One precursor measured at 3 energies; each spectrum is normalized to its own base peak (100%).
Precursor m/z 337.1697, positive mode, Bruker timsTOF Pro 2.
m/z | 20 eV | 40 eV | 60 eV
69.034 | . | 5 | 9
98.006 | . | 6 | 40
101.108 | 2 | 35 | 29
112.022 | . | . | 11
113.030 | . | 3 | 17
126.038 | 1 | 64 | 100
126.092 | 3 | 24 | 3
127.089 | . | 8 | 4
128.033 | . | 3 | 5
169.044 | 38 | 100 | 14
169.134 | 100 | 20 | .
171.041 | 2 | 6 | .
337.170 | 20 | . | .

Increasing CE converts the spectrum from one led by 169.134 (C9H17N2O+) to one led by 126.038 (C6H8NS+).
adduct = [M+H]+
fragments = 169.134 C9H17N2O+, 169.044 C7H9N2OS+, 126.092 C7H12NO+, 126.038 C6H8NS+, 113.030 C5H7NS+, 112.022 C5H6NS+, 101.108 C5H13N2+, 98.006 C4H4NS+
formula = C16H24N4O2S
smiles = C(=O)(C1CC1)N1CCCN(C(=O)NCC(C)c2nccs2)CC1
